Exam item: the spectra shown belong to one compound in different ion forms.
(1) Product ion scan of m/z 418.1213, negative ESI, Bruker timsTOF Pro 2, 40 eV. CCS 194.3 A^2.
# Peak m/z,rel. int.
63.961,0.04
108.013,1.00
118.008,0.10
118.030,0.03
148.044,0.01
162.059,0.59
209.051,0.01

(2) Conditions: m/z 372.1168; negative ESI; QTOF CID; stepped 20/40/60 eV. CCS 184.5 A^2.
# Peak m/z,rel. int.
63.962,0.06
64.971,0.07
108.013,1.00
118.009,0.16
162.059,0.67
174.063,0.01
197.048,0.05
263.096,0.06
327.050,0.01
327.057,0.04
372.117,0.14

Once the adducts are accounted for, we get 373.1231 from 418.1213 as [M+HCOO]-; 373.1241 from 372.1168 as [M-H]-.
FORMULA	C16H24ClN3O3S
FRAGMENTS	from the [M-H]- precursor, 263.096 C14H16ClN2O-; 162.059 C6H12NO2S-; 108.013 C2H6NO2S-; 64.971 HO2S-; 63.962 O2S-
SMILES	c1ccc(Cl)cc1CCNC(=O)N1CCCC(S(=O)(=O)N(C)C)C1
NAME	N-[2-(3-chlorophenyl)ethyl]-3-(dimethylsulfamoyl)piperidine-1-carboxamide
